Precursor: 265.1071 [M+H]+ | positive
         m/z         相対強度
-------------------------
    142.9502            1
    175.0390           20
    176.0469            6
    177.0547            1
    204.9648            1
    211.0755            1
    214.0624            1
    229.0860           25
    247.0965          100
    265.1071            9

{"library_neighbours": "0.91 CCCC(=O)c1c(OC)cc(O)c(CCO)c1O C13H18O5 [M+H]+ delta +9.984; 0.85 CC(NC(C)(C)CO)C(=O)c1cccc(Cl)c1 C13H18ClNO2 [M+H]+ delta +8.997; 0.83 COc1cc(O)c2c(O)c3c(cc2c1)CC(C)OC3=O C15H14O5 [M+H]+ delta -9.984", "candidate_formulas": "C10H12F4N4 (+0.1 ppm), C14H16O5 (+0.2 ppm), C7H16N6O3S (-2.4 ppm); 11 CHNOPSFCl formulas within 5 ppm", "formula": "C14H16O5", "precursor_ion": "C14H17O5+", "fragments": "247.0965 C14H15O4+, 229.0860 C14H13O3+, 176.0469 C10H8O3+, 175.0390 C10H7O3+", "class": "Coumarins and derivatives", "smiles": "CC(C)(O)C(O)Cc1cc2ccc(=O)oc2cc1O", "name": "(+)-Peusedanol", "reported_from": "Peucedanum japonicum", "instrument": "Orbitrap ID-X", "collision_energy": "30% (normalized)"}
